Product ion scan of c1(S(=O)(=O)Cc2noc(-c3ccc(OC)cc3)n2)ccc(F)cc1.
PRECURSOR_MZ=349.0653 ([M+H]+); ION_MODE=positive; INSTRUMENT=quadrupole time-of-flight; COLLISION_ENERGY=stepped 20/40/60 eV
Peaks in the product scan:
strong (>30%): 135.0448 349.0658 [C16H14FN2O4S+]
medium (5-30%): 77.0391 [C6H5+] 107.0497 [C7H7O+] 142.9968 [C6H4FOS+] 159.0684 190.0745
weak (<5%): 92.0260 [C6H4O+] 133.0526 189.0665
